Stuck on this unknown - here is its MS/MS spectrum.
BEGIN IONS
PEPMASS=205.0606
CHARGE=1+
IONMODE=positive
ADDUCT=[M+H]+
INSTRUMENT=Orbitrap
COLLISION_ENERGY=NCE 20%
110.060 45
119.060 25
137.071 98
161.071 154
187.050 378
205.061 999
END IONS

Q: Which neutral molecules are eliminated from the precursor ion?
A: H2O (water) to 187.050, CO2 (carbon dioxide) to 161.071
Q: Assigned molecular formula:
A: C10H8N2O3
Q: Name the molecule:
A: 9-METHYL-4-OXO-4H-PYRIDO[1,2-A]PYRIMIDINE-3-CARBOXYLIC ACID
Q: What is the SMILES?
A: Cc1cccn2c(=O)c(C(=O)O)cnc12
